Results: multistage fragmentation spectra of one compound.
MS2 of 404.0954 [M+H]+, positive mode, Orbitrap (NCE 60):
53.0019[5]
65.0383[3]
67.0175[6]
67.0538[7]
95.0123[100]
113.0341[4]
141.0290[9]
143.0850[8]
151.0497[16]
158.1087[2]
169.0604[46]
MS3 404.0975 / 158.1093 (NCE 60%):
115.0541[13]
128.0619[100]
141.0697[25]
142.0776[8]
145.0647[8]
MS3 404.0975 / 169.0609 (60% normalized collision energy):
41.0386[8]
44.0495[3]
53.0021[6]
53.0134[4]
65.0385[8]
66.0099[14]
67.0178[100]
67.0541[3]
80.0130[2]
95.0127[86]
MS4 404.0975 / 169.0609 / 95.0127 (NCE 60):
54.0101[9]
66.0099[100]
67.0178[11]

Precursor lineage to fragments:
C19H23BrN3O2+, minus C7H9BrN3O2 gives C12H14+
Q: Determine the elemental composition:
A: C19H22BrN3O2
Q: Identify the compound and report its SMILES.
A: CCn1nc(C(=O)N2CCC(C)(c3ccc(Br)cc3)CC2)ccc1=O
